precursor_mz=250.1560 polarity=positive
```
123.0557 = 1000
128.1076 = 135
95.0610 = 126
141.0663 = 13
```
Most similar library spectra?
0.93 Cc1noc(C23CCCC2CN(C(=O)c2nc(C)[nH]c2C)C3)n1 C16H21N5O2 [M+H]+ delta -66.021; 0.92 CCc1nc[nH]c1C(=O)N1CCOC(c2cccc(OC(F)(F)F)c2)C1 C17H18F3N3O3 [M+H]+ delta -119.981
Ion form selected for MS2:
[M+H]+
Formula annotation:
C13H19N3O2
Neutral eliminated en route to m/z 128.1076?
C6H6N2O
Q: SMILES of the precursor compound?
n1c(C(=O)N2CCC3(CCOC3)C2)c[nH]c1CC
MS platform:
Bruker timsTOF Pro 2
Collision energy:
40 eV
Collision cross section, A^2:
161.6
